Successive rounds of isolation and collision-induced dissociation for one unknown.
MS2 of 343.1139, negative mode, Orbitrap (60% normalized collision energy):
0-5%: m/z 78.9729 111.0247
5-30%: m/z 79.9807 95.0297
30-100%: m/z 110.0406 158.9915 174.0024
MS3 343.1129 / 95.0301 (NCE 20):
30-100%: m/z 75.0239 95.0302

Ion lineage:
C15H20FN2O4S-, minus C9H16N2O4S gives C6H4F-
ADDUCT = [M-H]-
FORMULA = C15H21FN2O4S
SMILES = CC1CN(C(=O)CCCNS(=O)(=O)c2ccc(F)cc2)CCO1
